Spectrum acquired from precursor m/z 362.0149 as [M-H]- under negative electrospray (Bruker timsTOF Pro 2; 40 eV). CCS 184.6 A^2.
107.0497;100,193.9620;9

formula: C15H14BrN3O3
smiles: O=C(O)C1CCN(C(=O)c2cnn(-c3cccc(Br)c3)c2)C1
